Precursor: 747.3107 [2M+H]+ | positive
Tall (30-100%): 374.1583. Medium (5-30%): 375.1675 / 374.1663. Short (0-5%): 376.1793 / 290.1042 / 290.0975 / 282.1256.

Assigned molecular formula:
C20H23NO6
In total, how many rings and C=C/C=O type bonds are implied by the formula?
10
Report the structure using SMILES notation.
c1ccc(OCc2cc(C(=O)N(CC(=O)O)C3CCOCC3)oc2C)cc1
MS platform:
Bruker timsTOF Pro 2
CE:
20 eV
Collision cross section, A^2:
279.0
